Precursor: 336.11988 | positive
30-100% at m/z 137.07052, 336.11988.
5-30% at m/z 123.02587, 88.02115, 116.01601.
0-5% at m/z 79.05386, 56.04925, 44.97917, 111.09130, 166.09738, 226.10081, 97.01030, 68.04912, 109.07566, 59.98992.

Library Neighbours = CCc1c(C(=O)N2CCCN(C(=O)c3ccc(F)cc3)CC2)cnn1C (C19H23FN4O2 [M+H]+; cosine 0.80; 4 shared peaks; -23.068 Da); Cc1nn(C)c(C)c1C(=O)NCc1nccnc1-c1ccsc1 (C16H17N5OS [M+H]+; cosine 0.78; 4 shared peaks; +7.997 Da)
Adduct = [M+H]+
Formula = C16H21N3OS2
Fragments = 137.07052 C7H9N2O+, 123.02587 C7H7S+, 116.01601 C4H6NOS+, 88.02115 C3H6NS+
Groups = amide; thioether; thiophene; pyrazole
Smiles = Cc1nn(C)c(C)c1C(=O)N1CCSC(c2cccs2)CC1
Instrument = Orbitrap ID-X
Collision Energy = stepped or merged NCE 20/45/60
